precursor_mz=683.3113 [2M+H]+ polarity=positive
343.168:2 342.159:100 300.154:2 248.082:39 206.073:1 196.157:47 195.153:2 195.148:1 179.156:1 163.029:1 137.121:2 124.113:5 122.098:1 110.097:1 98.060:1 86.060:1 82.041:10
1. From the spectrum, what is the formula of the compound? C14H23N5O3S
2. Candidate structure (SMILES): CC(=O)N1CCN(S(=O)(=O)c2cnnn2C)CC12CCCCC2
3. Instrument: Bruker timsTOF Pro 2
4. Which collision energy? stepped 20/40/60 eV
5. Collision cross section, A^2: 246.2
